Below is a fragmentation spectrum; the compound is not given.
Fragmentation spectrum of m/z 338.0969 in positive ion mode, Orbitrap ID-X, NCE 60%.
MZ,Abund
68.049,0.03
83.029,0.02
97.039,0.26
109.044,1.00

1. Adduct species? [M+H]+
2. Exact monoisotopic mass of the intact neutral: 337.0896
3. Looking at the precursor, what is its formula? C15H17FN3O3S+
4. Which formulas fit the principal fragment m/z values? 109.044 C7H6F+; 97.039 C4H5N2O+
5. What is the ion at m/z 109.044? C7H6F+
6. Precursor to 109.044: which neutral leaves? C8H11N3O3S
7. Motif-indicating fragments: 109.044 = fluorobenzyl
8. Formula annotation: C15H16FN3O3S
9. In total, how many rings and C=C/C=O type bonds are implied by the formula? 9
10. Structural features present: sulfonamide, benzene ring, pyrrolidine, aryl fluoride
11. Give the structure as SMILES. C1CC(Oc2cccnn2)CN1S(=O)(=O)Cc1cccc(F)c1
